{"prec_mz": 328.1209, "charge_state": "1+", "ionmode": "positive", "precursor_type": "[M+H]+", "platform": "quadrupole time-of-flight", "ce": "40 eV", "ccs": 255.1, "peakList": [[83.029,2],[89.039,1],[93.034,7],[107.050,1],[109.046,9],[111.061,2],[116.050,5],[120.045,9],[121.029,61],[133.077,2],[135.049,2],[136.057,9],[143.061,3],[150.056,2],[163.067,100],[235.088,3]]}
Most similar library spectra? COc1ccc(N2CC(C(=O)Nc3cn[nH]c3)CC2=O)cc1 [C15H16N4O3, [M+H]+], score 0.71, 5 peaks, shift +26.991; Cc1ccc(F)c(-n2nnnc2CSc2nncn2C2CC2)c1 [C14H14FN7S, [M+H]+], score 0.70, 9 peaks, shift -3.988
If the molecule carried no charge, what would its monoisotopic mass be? 327.1132
Formula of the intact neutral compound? C16H14FN5O2
Neutral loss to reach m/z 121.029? C9H10FN5
List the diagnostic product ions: 109.046 = fluorobenzyl
Unsaturation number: 12
Assigned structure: Cc1ccc(F)c(-n2nnnc2COc2ccccc2C(N)=O)c1
